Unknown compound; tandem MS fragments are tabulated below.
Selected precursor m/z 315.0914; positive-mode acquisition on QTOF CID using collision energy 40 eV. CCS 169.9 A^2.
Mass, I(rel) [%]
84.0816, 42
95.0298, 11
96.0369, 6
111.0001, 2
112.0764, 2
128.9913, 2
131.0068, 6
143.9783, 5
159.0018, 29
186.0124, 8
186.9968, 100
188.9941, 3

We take [M+H]+, so the intact neutral weighs 315.0914 - 1.0073 = 314.0841 Da.
Candidate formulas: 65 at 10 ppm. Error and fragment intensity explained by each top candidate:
C10H17F2N2O5P -0.6 ppm, 99%
C9H13F3N4O5 +1.0 ppm, 99%
C11H17ClF2N2O4 -1.2 ppm, 99%
C14H16ClFN2O3 +2.5 ppm, 99%
C13H16FN2O4P +3.0 ppm, 99%
Product-ion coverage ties C14H16ClFN2O3 with C9H13F3N4O5; formula assigned as C14H16ClFN2O3 (+2.5 ppm, RDBE 7).
The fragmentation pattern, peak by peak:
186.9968 C8H5ClFO2+, loss of C6H12N2O
186.0124 C8H6ClFNO+, loss of C6H11NO2
159.0018 C7H5ClFO+, loss of C7H12N2O2
143.9783 C6H2ClFO+, loss of C8H15N2O2
131.0068 C6H5ClF+, loss of C8H12N2O3
96.0369 C6H5F+, loss of C8H12ClN2O3
95.0298 C6H4F+, loss of C8H13ClN2O3
84.0816 C5H10N+, loss of C9H7ClFNO3
Structural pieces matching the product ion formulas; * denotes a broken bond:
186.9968 *C(=O)c1cc(OC)cc(Cl)c1F
159.0018 *c1cc(OC)cc(Cl)c1F
143.9783 *Oc1cc(*)c(F)c(Cl)c1
131.0068 *c1cc(*)c(F)c(Cl)c1
Annotation: COc1cc(Cl)c(F)c(C(=O)NC2CCCCNC2=O)c1, C14H16ClFN2O3
Stereochemistry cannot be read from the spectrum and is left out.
